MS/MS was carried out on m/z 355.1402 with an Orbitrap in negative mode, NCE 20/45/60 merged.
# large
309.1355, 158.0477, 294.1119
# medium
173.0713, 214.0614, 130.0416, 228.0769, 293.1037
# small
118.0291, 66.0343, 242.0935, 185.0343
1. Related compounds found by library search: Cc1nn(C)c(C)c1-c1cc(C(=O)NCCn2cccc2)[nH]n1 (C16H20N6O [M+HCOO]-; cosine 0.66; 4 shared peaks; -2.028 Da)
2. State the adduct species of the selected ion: [M+HCOO]-
3. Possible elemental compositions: C9H19F5N4O2 (-2.6 ppm), C17H18N4O2 (-3.2 ppm), C10H23FN6S2 (+3.3 ppm), C9H20ClFN8O (-4.1 ppm); 17 CHNOPSFCl formulas within 5 ppm
4. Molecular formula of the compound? C17H18N4O2
5. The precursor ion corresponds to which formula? C18H19N4O4-
6. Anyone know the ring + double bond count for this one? 11
7. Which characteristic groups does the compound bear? amide, methoxy, benzene ring, pyrazole
8. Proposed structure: c1(-c2ccc(OC)cc2)[nH]ncc1C(=O)NCCn1cccc1
